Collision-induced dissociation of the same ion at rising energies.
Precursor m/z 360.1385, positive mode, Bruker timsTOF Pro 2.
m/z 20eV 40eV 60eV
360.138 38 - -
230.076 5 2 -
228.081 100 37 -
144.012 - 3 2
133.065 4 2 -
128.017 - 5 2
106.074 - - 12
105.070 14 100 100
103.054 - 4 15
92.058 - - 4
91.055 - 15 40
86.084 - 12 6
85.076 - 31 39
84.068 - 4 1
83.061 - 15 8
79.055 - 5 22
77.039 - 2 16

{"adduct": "[M+H]+", "formula": "C18H21N3O3S", "smiles": "c1(S(=O)(=O)N2CCN(C(=O)CCc3ccccc3)CC2)cccnc1"}
